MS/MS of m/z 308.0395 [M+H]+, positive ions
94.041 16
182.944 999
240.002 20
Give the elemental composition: C13H14BrN3O. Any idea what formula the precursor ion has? C13H15BrN3O+. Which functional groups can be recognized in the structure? amide; benzene ring; imidazole; aryl bromide. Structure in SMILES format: n1(CCCNC(=O)c2ccccc2Br)ccnc1. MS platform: Orbitrap ID-X. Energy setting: NCE 60%.
